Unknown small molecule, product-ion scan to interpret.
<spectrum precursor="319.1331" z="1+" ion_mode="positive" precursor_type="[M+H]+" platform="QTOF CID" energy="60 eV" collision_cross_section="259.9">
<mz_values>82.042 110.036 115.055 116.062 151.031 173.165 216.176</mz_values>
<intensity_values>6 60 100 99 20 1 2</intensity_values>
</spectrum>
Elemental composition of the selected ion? C16H20ClN4O+
Note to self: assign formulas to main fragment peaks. 116.062 C9H8+, 115.055 C9H7+, 110.036 C4H4N3O+
Ion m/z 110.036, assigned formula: C4H4N3O+
What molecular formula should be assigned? C16H19ClN4O
Substructures: urea; benzene ring; pyrazole; aryl chloride
Molecular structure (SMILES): CC(C)n1ccc(NC(=O)NC2CCc3c(Cl)cccc32)n1
